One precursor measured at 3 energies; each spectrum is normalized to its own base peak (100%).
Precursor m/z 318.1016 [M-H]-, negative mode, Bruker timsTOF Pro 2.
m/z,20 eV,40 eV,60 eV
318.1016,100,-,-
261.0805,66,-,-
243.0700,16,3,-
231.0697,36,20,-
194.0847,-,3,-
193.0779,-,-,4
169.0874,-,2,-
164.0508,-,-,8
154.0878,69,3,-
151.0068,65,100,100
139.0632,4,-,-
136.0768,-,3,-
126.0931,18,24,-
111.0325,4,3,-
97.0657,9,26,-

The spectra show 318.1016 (C16H17ClN3O2-) as the strongest signal at low energy, with 151.0068 (C7H4ClN2-) taking its place at high energy.
Formula	C16H18ClN3O2
Name	(3aR,7aR)-2-(5-chloro-2-cyanophenyl)-N-methyl-octahydropyrano[3,4-c]pyrrole-7a-carboxamide
Smiles	CNC(=O)C12CCOCC1CN(c1cc(Cl)ccc1C#N)C2
